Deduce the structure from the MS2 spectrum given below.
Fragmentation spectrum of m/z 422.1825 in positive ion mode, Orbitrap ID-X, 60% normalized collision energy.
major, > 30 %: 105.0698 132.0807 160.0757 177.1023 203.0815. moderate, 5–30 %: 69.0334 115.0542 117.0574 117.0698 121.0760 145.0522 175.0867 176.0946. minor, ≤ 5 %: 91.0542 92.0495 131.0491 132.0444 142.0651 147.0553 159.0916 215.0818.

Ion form [M+H]+; neutral M computed as 422.1825 - 1.0073 = 421.1752.
Q: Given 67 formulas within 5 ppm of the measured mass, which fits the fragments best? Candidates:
C22H23N5O4 +0.5 ppm, 100%
C19H24FN5O5 -2.2 ppm, 100%
C17H24ClN9O2 +2.6 ppm, 100%
C16H24N9O3P +3.0 ppm, 100%
Equal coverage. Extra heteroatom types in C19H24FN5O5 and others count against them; C22H23N5O4 stands (+0.5 ppm, RDBE 14).
Annotated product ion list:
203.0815 C11H11N2O2+, loss of C11H13N3O2
177.1023 C10H13N2O+, loss of C12H11N3O3
160.0757 C10H10NO+, loss of C12H14N4O3
132.0807 C9H10N+, loss of C13H14N4O4
121.0760 C7H9N2+, loss of C15H15N3O4
115.0542 C9H7+, loss of C13H17N5O4
105.0698 C8H9+, loss of C14H15N5O4
Structural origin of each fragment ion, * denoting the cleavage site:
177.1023 *Nc1ccc(N2CCCC2=O)cc1
160.0757 *c1ccc(N2CCCC2=O)cc1
Note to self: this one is CC1(c2ccc(CNC(=O)Nc3ccc(N4CCCC4=O)cc3)cc2)NC(=O)NC1=O, C22H23N5O4.
